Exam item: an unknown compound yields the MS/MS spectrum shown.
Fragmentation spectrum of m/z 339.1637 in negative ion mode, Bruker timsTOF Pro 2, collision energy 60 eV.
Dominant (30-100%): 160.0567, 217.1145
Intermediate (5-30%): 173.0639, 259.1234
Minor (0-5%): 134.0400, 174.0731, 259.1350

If [M-H]- is correct, the neutral compound is 339.1637 + 1.0073 = 340.1710 Da.
Formula: C19H21FN4O, +3.0 ppm, RDBE 11 (one of 41 candidates at 10 ppm).
Taking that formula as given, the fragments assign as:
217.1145 C13H14FN2-, loss of C6H6N2O
174.0731 C11H9FN-, loss of C8H11N3O
173.0639 C11H8FN-, loss of C8H12N3O
160.0567 C10H7FN-, loss of C9H13N3O
Everything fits 1-[4-(6-fluoro-1H-indol-3-yl)piperidin-1-yl]-3-(1H-imidazol-4-yl)propan-1-one, C19H21FN4O, SMILES O=C(CCc1c[nH]cn1)N1CCC(c2c[nH]c3cc(F)ccc23)CC1.
